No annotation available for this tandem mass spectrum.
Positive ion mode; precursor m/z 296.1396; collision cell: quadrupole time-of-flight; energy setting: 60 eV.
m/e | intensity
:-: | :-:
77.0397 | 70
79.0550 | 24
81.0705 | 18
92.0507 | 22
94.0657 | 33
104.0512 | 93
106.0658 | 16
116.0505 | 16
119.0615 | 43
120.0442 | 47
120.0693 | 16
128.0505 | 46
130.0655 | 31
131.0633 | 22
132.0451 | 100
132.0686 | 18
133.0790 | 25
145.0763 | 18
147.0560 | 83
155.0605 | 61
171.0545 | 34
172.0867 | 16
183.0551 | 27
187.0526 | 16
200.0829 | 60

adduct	[M+H]+
neutral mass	295.1321
fragments	155.0605 C10H7N2+, 147.0560 C8H7N2O+, 132.0451 C8H6NO+, 104.0512 C7H6N+, 77.0397 C6H5+
diagnostic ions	77.0397 = phenyl
formula	C17H17N3O2
smiles	N1C(=O)Cc2cc(NC(=O)C3(C#N)CC34CCCC4)ccc21
